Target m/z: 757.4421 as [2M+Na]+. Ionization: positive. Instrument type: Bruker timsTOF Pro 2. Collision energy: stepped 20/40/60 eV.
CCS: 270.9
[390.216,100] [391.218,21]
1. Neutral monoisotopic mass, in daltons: 367.2260
2. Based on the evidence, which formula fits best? C22H29N3O2
3. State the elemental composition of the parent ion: C44H58N6NaO4+
